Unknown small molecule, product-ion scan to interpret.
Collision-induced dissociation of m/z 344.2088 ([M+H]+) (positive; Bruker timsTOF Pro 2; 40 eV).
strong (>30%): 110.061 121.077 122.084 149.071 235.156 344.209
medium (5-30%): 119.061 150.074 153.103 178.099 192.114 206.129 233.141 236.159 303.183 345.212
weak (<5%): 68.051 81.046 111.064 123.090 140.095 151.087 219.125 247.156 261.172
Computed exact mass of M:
343.2008
Which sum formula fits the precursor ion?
C18H26N5O2+
Which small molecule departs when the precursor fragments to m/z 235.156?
C6H7NO
Which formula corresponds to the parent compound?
C18H25N5O2
Translate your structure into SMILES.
Cc1noc(C)c1CN1CCN(C(=O)C2CCCc3nccn32)CC1
